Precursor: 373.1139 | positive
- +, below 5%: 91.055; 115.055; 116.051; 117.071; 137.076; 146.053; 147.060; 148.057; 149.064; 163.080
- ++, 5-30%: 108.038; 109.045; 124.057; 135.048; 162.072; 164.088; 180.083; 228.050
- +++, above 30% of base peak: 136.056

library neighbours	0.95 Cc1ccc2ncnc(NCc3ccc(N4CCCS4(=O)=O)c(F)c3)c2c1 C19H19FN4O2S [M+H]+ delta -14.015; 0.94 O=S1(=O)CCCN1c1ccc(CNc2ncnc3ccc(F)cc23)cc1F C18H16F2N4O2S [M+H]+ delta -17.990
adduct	[M+H]+
candidate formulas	C13H20F3N2O5P (+1.2 ppm), C18H17FN4O2S (+2.7 ppm), C11H18F2N4O8 (-7.1 ppm), C12H19ClF6N2O2 (+7.3 ppm), C11H22FN4O5PS (+9.1 ppm); 130 CHNOPSFCl formulas within 10 ppm
formula	C18H17FN4O2S
fragments	228.050 C10H11FNO2S+; 164.088 C10H11FN+; 162.072 C10H9FN+; 148.057 C9H7FN+; 136.056 C8H7FN+; 124.057 C7H7FN+; 109.045 C7H6F+; 108.038 C7H5F+
smiles	O=S1(=O)CCCN1c1ccc(CNc2ncnc3ccccc23)cc1F
instrument	Bruker timsTOF Pro 2
collision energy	60 eV
ccs	187.2
